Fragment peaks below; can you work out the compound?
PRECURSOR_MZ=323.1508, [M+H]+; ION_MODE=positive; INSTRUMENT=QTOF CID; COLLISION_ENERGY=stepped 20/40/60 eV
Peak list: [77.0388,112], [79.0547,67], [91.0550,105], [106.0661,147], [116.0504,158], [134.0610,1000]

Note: [M+H]+ assumed; M = 323.1508 - 1.0073 = 322.1435 Da.
Elemental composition C18H18N4O2 (+1.7 ppm, RDBE 12), picked from 39 formulas within 10 ppm.
Working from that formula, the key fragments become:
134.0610 C8H8NO+, loss of C10H11N3O
116.0504 C8H6N+, loss of C10H13N3O2
106.0661 C7H8N+, loss of C11H11N3O2
91.0550 C7H7+, loss of C11H12N4O2
79.0547 C6H7+, loss of C12H12N4O2
77.0388 C6H5+, loss of C12H14N4O2; phenyl
Structure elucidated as CNc1ccccc1C(=O)N1CCC(Oc2ccc(C#N)cn2)C1; its formula is C18H18N4O2.
